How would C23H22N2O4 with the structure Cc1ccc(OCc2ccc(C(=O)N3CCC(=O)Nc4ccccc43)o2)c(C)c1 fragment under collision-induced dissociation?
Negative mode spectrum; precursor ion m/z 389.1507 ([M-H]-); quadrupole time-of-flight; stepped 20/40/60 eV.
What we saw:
268.086  100 = C15H12N2O3- | 389.151  44 = C23H21N2O4- | 159.057  12 = C9H7N2O- | 160.064  11 = C9H8N2O- | 117.046  10 = C7H5N2- | 132.033  5 = C7H4N2O-
133.041  3 = C7H5N2O- | 170.062  3 = C11H8NO- | 267.078  3 = C15H11N2O3- | 198.044  3 = C11H6N2O2- | 255.078  3 = C14H11N2O3- | 213.067  2 = C12H9N2O2-
CCS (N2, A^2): 190.8
